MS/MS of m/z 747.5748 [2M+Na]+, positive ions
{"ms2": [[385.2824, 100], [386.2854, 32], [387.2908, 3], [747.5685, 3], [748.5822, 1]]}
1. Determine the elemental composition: C22H38N2O2
2. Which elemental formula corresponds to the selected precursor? C44H76N4NaO4+
3. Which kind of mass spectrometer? Bruker timsTOF Pro 2
4. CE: 20/40/60 eV combined
5. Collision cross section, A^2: 275.3
